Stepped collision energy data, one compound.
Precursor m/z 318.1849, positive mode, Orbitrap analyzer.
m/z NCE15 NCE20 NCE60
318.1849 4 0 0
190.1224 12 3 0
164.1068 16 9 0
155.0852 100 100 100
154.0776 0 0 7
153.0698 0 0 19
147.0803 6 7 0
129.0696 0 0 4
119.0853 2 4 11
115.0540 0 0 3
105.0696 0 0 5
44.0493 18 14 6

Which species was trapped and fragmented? [M+H]+. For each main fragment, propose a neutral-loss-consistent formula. 190.1224 C12H16NO+; 164.1068 C10H14NO+; 155.0852 C12H11+; 153.0698 C12H9+; 119.0853 C9H11+; 44.0493 C2H6N+. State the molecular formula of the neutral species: C22H23NO. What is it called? (R)-N-(1-(naphthalen-1-yl)ethyl)-3-(m-tolyl)propanamide. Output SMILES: Cc1cccc(CCC(=O)NC(C)c2cccc3ccccc23)c1.
